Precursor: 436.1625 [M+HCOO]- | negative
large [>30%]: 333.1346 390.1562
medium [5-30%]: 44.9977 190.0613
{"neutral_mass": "391.1644", "formula": "C21H21N5O3", "smiles": "c1cccc2[nH]cc(CCNC(=O)c3cc(C)nc4c3c(=O)n(C)c(=O)n4C)c12", "name": "N-[2-(1H-INDOL-3-YL)ETHYL]-1,3,7-TRIMETHYL-2,4-DIOXO-1H,2H,3H,4H-PYRIDO[2,3-D]PYRIMIDINE-5-CARBOXAMIDE", "instrument": "Orbitrap ID-X", "collision_energy": "20% (normalized)"}
